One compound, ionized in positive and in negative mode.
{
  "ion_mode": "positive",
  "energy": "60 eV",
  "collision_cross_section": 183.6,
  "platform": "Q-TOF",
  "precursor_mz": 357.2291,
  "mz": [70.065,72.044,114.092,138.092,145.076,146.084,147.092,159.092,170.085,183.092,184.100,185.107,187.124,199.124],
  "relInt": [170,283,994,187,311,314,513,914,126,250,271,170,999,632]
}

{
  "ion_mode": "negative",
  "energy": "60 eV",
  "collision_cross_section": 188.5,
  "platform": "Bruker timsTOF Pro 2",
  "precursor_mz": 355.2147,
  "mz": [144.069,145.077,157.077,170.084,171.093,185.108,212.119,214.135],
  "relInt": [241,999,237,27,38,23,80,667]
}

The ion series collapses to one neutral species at 356.2218 from 357.2291 as [M+H]+; 356.2220 from 355.2147 as [M-H]-.
What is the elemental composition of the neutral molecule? C20H28N4O2. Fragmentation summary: from the [M-H]- precursor, 214.135 C13H16N3-, 212.119 C13H14N3-, 157.077 C10H9N2-, 145.077 C9H9N2-, 144.069 C9H8N2-. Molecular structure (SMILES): CCNC(=O)CCCC(=O)N1CCCC(c2nc3ccc(C)cc3[nH]2)C1.
